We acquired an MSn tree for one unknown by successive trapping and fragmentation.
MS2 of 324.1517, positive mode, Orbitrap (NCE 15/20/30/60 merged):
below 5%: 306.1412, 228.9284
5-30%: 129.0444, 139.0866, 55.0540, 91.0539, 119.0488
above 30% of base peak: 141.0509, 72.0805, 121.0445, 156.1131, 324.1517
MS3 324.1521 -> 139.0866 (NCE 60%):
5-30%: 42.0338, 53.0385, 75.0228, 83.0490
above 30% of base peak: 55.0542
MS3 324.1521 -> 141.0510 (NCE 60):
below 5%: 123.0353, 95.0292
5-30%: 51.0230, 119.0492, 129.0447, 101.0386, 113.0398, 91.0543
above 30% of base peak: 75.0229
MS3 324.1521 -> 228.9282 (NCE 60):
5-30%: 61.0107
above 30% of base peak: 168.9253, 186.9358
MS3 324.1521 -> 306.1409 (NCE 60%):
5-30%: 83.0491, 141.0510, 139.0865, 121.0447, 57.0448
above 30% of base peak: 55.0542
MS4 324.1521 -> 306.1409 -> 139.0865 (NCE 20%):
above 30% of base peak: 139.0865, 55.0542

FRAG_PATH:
C16H20F2N3O2+ -(C9H9F2NO)-> C7H11N2O+
C16H20F2N3O2+ -(C8H13N3O2)-> C8H7F2+
C16H20F2N3O2+ -(H2O)-> C16H18F2N3O+ -(C9H7F2N)-> C7H11N2O+
ADDUCT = [M+H]+
FORMULA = C16H19F2N3O2
SMILES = Cc1noc(C(NC(=O)C(C)c2c(F)cccc2F)C(C)C)n1
